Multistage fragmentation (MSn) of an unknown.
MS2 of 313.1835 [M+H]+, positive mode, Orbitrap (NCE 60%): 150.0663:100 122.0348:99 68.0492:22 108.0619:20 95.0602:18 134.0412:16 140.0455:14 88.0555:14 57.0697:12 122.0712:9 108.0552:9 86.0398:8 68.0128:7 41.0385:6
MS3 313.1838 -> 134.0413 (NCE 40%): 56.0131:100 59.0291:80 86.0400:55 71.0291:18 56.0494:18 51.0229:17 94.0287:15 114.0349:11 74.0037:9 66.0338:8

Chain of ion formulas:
C15H23F2N4O+ -(C10H17N3)-> C5H6F2NO+
Q: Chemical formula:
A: C15H22F2N4O
Q: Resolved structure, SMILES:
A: CCC(C)n1ncc(NC(=O)N2CCC(F)(F)C2)c1C1CC1
